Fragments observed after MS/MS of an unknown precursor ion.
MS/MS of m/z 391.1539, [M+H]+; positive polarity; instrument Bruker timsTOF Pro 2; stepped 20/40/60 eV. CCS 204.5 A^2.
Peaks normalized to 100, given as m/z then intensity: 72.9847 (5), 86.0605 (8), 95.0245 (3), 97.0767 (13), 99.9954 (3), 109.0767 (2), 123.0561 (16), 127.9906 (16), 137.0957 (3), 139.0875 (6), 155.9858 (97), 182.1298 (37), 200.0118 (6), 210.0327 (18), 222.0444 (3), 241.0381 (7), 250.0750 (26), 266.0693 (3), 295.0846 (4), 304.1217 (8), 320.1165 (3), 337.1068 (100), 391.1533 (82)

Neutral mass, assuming [M+H]+: 391.1539 - 1.0073 = 390.1466 Da.
Elemental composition C19H23ClN4O3 (+1.9 ppm, RDBE 10), picked from 135 formulas within 10 ppm.
Diagnostic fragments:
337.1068 C15H18ClN4O3+, loss of C4H6
210.0327 C10H9ClNO2+, loss of C9H15N3O
182.1298 C9H16N3O+, loss of C10H8ClNO2
155.9858 C6H3ClNO2+, loss of C13H21N3O
127.9906 C5H3ClNO+, loss of C14H21N3O2
123.0561 C6H7N2O+, loss of C13H17ClN2O2
97.0767 C5H9N2+, loss of C14H15ClN2O3
Portions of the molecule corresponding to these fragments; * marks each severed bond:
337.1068 *Oc1ncc(C(=O)N2CCOC(c3cnn(CC)c3)C2)cc1Cl
210.0327 *C(=O)c1cnc(OCC2CC2)c(Cl)c1
182.1298 *N1CCOC(c2cnn(CC)c2)C1
155.9858 *Oc1ncc(C(*)=O)cc1Cl
Compound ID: 4-[5-chloro-6-(cyclopropylmethoxy)pyridine-3-carbonyl]-2-(1-ethyl-1H-pyrazol-4-yl)morpholine; molecular formula C19H23ClN4O3; SMILES CCn1cc(C2CN(C(=O)c3cnc(OCC4CC4)c(Cl)c3)CCO2)cn1
